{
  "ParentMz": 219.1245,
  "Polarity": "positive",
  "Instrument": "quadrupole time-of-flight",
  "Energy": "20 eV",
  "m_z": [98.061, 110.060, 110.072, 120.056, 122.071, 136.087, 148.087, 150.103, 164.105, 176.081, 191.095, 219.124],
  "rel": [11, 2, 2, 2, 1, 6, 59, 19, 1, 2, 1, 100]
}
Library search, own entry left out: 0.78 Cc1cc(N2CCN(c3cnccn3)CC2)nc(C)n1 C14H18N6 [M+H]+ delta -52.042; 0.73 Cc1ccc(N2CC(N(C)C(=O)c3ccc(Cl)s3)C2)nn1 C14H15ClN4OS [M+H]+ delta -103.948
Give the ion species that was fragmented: [M+H-CH3OH]+
What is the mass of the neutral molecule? 250.1430
Give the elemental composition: C12H18N4O2
What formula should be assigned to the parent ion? C11H15N4O+
Fragmentation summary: 150.103 C8H12N3+, 148.087 C8H10N3+, 136.087 C7H10N3+, 98.061 C5H8NO+
What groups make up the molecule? lactam; methoxy; piperazine; pyrimidine
What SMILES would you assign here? COCCN1CCN(c2nccc(C)n2)CC1=O
